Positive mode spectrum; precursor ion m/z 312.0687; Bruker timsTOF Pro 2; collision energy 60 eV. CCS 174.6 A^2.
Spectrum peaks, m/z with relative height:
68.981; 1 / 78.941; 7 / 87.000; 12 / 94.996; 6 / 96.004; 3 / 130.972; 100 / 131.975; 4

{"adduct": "[M+H]+", "neutral_mass": "311.0608", "precursor_ion": "C12H15ClN5OS+", "fragments": "130.972 C5H4ClS+; 96.004 C5H4S+; 94.996 C5H3S+", "formula": "C12H14ClN5OS", "rdbe": "8", "groups": "amide, tertiary amine, piperazine, thiophene, aryl chloride", "smiles": "O=C(c1c[nH]nn1)N1CCN(Cc2ccc(Cl)s2)CC1"}
